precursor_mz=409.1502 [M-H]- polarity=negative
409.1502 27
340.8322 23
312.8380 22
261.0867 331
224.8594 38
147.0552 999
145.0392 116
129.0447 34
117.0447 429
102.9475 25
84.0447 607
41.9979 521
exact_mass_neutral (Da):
410.1590
Formula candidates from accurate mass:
C21H22N4O5 (-3.8 ppm), C14H22ClF3N8O (+4.3 ppm), C22H20F2N4O2 (+5.0 ppm); 78 CHNOPSFCl formulas within 5 ppm
Based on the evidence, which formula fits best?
C21H22N4O5
Write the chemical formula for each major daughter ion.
147.0552 C8H7N2O-; 84.0447 C4H6NO-; 41.9979 CNO-
Notes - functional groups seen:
amide; lactam; urea; benzene ring
Please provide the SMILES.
O=C(CCCNC(=O)N1CC(=O)Nc2ccccc21)NCc1ccc2c(c1)OCO2
Which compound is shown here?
N-{4-[(1,3-benzodioxol-5-ylmethyl)amino]-4-oxobutyl}-3-hydroxyquinoxaline-1(2H)-carboxamide
Which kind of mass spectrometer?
Orbitrap ID-X
Energy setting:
stepped or merged NCE 15/20/60
